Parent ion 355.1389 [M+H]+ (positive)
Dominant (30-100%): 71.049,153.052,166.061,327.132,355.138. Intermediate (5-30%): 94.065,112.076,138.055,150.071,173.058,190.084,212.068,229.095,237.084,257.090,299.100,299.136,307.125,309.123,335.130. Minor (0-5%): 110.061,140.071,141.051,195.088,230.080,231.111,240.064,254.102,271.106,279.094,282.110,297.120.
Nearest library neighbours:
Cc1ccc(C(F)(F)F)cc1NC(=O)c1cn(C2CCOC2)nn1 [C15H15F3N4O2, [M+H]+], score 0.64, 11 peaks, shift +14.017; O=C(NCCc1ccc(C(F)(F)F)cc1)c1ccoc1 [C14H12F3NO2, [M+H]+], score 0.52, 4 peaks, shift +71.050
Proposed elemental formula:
C16H17F3N4O2
Structure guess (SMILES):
O=C(NCCc1ccc(C(F)(F)F)cc1)c1cn(C2CCOC2)nn1
What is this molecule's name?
1-(oxolan-3-yl)-N-{2-[4-(trifluoromethyl)phenyl]ethyl}-1H-1,2,3-triazole-4-carboxamide
Which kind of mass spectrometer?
Bruker timsTOF Pro 2
Collision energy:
20 eV
CCS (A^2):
177.3
